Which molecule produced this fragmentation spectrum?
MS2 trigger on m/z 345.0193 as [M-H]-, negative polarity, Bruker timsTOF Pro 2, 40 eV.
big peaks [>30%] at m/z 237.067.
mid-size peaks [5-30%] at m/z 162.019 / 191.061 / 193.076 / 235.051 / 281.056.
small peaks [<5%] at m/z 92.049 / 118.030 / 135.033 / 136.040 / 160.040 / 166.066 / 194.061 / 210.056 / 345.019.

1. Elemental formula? C15H10N2O6S
2. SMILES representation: O=C(O)c1ccc(NS(=O)(=O)c2ccc3c(c2)C(=O)NC3=O)cc1
3. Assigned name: 4-(1,3-dioxo-2,3-dihydro-1H-isoindole-5-sulfonamido)benzoic acid
